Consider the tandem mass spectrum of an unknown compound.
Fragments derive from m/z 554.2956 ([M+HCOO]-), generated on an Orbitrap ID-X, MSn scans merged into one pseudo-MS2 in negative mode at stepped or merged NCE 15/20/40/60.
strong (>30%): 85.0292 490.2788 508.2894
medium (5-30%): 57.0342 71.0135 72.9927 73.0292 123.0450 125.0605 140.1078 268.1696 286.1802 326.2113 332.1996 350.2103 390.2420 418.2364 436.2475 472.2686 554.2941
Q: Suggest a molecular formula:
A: C27H43NO8
Q: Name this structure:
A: Germine
Q: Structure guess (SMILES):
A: C1C(O)C2C3(O)C(O)C(O)C4C(CN5CC(C)CCC5C4(C)O)C3CC23OC2(O)C(O)CCC3(C)C12
